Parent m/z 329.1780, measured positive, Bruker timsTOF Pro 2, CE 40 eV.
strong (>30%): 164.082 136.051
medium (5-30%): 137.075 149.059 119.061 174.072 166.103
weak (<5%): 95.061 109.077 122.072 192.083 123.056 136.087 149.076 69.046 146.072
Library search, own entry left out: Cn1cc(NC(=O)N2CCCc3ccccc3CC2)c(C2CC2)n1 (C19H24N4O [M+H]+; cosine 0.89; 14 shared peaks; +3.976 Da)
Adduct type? [M+H]+
Uncharged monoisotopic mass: 328.1699
Proposed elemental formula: C18H21FN4O
Formula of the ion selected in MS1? C18H22FN4O+
Annotated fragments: 164.082 C8H10N3O+; 149.059 C7H7N3O+; 137.075 C9H10F+; 136.051 C6H6N3O+; 119.061 C7H7N2+
Rings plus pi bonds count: 10
Identify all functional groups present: urea, benzene ring, pyrazole, aryl fluoride
Proposed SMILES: c1c(NC(=O)N2CCc3cc(F)cc(C)c3C2)c(C2CC2)nn1C
